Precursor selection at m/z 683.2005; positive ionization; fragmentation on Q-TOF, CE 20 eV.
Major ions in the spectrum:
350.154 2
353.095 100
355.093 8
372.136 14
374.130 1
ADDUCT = [2M+Na]+
FORMULA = C14H19FN2O4S
PRECURSOR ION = C28H38F2N4NaO8S2+
